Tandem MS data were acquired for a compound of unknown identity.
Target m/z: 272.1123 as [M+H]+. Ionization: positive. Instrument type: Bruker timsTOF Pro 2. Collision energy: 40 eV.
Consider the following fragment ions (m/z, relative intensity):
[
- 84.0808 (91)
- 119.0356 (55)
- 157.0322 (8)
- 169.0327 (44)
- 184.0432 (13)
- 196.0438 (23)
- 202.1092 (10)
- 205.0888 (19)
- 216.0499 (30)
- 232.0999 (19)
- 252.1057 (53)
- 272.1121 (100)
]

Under [M+H]+, neutral M equals 272.1123 - 1.0073 = 271.1050 Da.
10 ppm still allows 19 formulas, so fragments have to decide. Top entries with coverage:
C6H18FN7S2 +0.4 ppm, 72%
C11H12F3N5 +2.0 ppm, 95%
C13H18FNO2S +2.9 ppm, 72%
C10H16F3NO4 +6.9 ppm, 61%
m/z 202.1092 -> C10H12N5+ (from C11H12F3N5); no match within C6H18FN7S2.
Final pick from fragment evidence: C11H12F3N5, at +2.0 ppm, RDBE 7.
What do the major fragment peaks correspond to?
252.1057 C11H12F2N5+, loss of hydrogen fluoride (FH)
232.0999 C11H11FN5+, loss of F2H2
216.0499 C7H5F3N5+, loss of C4H8
202.1092 C10H12N5+, loss of CHF3
196.0438 C7H4F2N5+, loss of C4H9F
184.0432 C6H4F2N5+, loss of C5H9F
169.0327 C6H3F2N4+, loss of C5H10FN
119.0356 C5H3N4+, loss of C6H10F3N
84.0808 C5H10N+, loss of C6H3F3N4; tetrahydropyridinium (piperidine type)
Correct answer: FC(F)(F)c1nc(N2CCCCC2)c2[nH]cnc2n1 with formula C11H12F3N5
